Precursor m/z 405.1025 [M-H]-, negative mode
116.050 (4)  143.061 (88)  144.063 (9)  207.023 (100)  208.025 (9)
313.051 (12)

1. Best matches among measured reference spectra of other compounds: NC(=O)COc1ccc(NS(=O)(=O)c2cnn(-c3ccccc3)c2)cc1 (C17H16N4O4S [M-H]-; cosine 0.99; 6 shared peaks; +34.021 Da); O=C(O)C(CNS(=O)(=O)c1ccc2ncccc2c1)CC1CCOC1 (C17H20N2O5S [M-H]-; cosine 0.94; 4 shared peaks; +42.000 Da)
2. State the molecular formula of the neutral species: C21H18N4O3S
3. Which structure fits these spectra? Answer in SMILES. O=S(=O)(Nc1ccc(OCc2ccncc2)cc1)c1cnn(-c2ccccc2)c1
4. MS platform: Bruker timsTOF Pro 2
5. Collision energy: 40 eV
6. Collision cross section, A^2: 216.1
